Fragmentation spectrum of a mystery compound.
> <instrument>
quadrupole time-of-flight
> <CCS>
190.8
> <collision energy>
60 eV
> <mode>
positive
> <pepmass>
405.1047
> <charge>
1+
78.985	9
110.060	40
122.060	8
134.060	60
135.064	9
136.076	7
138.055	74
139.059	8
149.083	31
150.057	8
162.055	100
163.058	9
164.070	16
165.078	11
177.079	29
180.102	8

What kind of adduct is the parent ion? [M+H]+. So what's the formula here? C15H18F2N4O5S. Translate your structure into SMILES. COc1ccc(NC(=O)C(C)n2nc(C(F)F)c(S(C)(=O)=O)n2)cc1OC.
